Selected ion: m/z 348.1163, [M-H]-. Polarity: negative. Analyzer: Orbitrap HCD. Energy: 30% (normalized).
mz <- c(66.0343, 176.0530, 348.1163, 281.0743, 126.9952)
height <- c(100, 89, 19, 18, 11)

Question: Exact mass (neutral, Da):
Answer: 349.1249
Question: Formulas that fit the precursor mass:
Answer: C8H19F3N7O3P (-1.0 ppm), C9H19ClF3N7O2 (-1.5 ppm), C20H19N3OS (-3.7 ppm), C12H20FN5O4S (+4.5 ppm); 40 CHNOPSFCl formulas within 5 ppm
Question: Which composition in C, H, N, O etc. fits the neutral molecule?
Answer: C20H19N3OS
Question: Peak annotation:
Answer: 281.0743 C16H13N2OS-; 66.0343 C4H4N-
Question: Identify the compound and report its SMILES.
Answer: Cn1ccc2cc(NC(=O)CC(c3ccsc3)n3cccc3)ccc21
Question: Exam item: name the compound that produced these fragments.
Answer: N-(1-methyl-1H-indol-5-yl)-3-(1H-pyrrol-1-yl)-3-(thiophen-3-yl)propanamide
